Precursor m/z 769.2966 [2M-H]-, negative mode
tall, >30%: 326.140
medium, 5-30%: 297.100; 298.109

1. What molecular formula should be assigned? C21H23NO6
2. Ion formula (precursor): C42H45N2O12-
3. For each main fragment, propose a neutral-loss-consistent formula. 326.140 C19H20NO4-, 298.109 C17H16NO4-
4. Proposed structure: CCOc1cc(C(=O)NC2CCCOc3ccccc32)ccc1OCC(=O)O
5. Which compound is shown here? 2-{2-ethoxy-4-[(2,3,4,5-tetrahydro-1-benzoxepin-5-yl)carbamoyl]phenoxy}acetic acid
6. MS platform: Bruker timsTOF Pro 2
7. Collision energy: 60 eV
8. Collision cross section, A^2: 268.4
